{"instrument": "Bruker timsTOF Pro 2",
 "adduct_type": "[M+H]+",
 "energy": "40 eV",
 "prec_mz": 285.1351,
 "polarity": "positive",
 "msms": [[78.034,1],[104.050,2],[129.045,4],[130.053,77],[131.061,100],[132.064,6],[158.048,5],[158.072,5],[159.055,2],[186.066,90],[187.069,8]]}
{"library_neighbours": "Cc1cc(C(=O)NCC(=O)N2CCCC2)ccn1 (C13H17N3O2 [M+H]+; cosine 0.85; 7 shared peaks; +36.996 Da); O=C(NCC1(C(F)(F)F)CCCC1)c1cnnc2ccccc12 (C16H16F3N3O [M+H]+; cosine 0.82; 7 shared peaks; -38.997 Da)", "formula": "C15H16N4O2", "rdbe": "10", "smiles": "O=C(CNC(=O)c1ccc2cnccc2n1)NCC1CC1"}
